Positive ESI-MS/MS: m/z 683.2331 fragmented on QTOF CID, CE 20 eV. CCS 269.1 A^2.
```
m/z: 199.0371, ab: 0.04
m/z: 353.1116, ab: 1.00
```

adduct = [2M+Na]+
formula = C17H18N2O5
fragments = 353.1116 C17H18N2NaO5+; 199.0371 C10H8NaO3+
smiles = C(=O)(NC(C(=O)O)c1ccc2c(c1)CCO2)c1cc(C(C)C)on1
